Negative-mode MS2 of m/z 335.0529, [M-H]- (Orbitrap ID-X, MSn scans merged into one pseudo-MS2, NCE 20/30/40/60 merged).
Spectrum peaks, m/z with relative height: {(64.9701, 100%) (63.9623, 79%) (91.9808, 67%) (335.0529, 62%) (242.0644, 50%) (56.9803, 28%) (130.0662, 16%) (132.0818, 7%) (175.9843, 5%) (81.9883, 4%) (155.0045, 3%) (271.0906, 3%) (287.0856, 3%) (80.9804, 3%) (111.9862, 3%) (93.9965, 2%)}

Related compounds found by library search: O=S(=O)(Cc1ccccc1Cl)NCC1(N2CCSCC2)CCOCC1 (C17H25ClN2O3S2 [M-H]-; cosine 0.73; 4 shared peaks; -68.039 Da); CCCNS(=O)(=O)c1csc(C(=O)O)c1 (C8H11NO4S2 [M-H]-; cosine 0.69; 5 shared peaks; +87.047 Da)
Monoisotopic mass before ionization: 336.0602
Which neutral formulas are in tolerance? C15H16N2O3S2 (-0.2 ppm), C11H12F3N4O3P (+0.8 ppm), C9H17N6O2PS2 (+2.9 ppm), C16H17O4PS (+4.9 ppm); 57 CHNOPSFCl formulas within 5 ppm
Which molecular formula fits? C15H16N2O3S2
Structural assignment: CNS(=O)(=O)c1csc(C(=O)N2CCc3cccc(C)c32)c1
